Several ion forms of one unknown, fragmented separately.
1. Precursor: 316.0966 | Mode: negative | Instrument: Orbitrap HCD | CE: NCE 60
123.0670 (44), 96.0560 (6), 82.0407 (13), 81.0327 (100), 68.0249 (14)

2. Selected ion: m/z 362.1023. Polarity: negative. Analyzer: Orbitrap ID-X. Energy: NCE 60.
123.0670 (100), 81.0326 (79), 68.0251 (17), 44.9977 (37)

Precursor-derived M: 317.1039 from 316.0966 as [M-H]-, 317.1041 from 362.1023 as [M+HCOO]-.
formula	C15H16ClN5O
fragments	from the [M+HCOO]- precursor, 123.0670 C5H7N4-; 81.0326 C3H3N3-; 68.0251 C2H2N3-
smiles	O=C(NC1CCc2c(Cl)cccc21)N1CCn2cnnc2C1
